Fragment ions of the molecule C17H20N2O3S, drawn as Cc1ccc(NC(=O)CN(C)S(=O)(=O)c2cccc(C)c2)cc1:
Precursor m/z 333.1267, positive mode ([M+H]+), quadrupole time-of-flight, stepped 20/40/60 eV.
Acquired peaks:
91.055:100 198.059:79 155.017:29 200.055:4 65.039:3 333.127:3 99.081:3
CCS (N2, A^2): 181.4
